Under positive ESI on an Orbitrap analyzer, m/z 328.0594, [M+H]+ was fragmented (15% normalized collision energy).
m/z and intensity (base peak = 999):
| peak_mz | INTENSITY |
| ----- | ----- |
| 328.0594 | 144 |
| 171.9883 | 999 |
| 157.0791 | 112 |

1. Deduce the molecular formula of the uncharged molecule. C13H17N3OS3
2. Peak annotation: 171.9883 C6H6NOS2+; 157.0791 C7H13N2S+
3. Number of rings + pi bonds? 7
4. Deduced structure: Cc1csc(SCC(=O)Nc2nc(C(C)(C)C)cs2)n1
5. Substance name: N-(4-tert-butyl-1,3-thiazol-2-yl)-2-[(4-methyl-1,3-thiazol-2-yl)sulfanyl]acetamide
